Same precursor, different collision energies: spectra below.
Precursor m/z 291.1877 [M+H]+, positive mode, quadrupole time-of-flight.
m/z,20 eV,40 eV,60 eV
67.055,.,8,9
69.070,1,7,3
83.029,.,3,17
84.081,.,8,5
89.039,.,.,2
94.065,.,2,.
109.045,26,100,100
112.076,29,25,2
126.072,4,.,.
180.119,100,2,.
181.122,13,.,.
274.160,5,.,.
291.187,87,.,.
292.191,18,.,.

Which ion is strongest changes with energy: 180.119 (C11H15FN+) at the low end, 109.045 (C7H6F+) at the high end.
1. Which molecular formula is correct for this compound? C17H23FN2O
2. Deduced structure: NC1CCC(C(=O)N(Cc2ccc(F)cc2)CC2CC2)C1
